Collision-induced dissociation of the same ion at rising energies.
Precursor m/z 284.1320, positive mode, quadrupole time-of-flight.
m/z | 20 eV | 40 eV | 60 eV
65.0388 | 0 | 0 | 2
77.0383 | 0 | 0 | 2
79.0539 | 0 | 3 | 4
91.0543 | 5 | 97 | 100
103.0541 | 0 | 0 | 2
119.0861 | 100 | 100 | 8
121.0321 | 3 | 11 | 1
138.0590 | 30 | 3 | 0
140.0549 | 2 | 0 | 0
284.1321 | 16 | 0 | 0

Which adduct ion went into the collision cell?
[M+H]+
Main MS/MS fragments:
138.0590 C4H12NO2S+, 121.0321 C4H9O2S+, 119.0861 C9H11+
Deduce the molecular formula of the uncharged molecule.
C14H21NO3S
Structure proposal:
CC(C)(C(=O)NCCCS(C)(=O)=O)c1ccccc1
